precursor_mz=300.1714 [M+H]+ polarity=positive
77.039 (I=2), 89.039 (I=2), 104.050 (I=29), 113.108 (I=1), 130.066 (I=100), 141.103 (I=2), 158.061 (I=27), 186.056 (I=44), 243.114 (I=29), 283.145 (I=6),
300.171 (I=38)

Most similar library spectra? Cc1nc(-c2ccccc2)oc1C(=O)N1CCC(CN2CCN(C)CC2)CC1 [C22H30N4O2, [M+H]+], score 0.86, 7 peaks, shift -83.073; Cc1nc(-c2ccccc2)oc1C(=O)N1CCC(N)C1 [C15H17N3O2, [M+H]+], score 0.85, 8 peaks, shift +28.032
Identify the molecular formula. C17H21N3O2
The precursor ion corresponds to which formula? C17H22N3O2+
What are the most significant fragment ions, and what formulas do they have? 243.114 C14H15N2O2+; 186.056 C11H8NO2+; 130.066 C9H8N+
Predicted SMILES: Cc1nc(-c2ccccc2)oc1C(=O)N1CC(C)NC(C)C1
Which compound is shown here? 3,5-dimethyl-1-(4-methyl-2-phenyl-1,3-oxazole-5-carbonyl)piperazine
Instrument: Bruker timsTOF Pro 2
CE: stepped 20/40/60 eV
Collision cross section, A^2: 180.0
